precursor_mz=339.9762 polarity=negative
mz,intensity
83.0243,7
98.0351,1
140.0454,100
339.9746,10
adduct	[M-H]-
neutral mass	340.9834
formula	C12H12BrN3O2S
precursor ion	C12H11BrN3O2S-
smiles	CC(=O)NC1=NN(C(C)=O)C(c2ccc(Br)cc2)S1
instrument	Orbitrap ID-X
collision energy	NCE 15%
